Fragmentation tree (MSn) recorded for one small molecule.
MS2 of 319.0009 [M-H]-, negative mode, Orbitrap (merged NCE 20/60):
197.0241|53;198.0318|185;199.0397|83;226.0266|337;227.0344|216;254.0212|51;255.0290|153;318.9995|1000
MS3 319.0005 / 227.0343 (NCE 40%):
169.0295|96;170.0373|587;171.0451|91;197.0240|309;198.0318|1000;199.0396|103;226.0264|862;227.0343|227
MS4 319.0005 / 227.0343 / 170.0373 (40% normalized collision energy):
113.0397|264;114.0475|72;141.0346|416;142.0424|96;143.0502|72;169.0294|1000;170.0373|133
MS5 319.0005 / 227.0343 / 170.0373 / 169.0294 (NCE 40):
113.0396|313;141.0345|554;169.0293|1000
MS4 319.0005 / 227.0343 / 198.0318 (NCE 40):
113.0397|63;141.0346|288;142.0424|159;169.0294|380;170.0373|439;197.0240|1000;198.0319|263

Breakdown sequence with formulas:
C15H8ClO6-, minus C2HClO2 gives C13H7O4-, minus CHO gives C12H6O3-
Formula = C15H9ClO6
Class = Anthraquinones
Smiles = O=C1c2cc(CO)cc(O)c2C(=O)c2c1cc(O)c(Cl)c2O
Name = 2-Chloro-1,3,8-trihydroxy-6-(hydroxymethyl)anthraquinone
